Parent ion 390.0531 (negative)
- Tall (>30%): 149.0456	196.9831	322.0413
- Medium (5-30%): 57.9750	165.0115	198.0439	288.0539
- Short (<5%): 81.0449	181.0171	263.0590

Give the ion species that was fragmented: [M+Cl]-. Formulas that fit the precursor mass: C17H14ClN5O2 (+0.3 ppm), C10H13F4N7OS (-0.4 ppm), C13H23FNO3PS2 (-1.1 ppm), C9H20F2NO9P (-1.9 ppm), C10H21F3NO5PS (+1.9 ppm); 56 CHNOPSFCl formulas within 5 ppm. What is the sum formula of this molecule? C17H14ClN5O2. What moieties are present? alcohol; benzene ring; pyridine; pyrimidine; aryl chloride. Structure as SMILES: O=c1c2cnc3nc(-c4ccc(Cl)cc4)nn3c2ccn1CCCO. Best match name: 2-(4-chlorophenyl)-7-(3-hydroxypropyl)pyrido[3,4-e][1,2,4]triazolo[1,5-a]pyrimidin-6(7H)-one. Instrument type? Orbitrap ID-X. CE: NCE 15/20/60 merged.
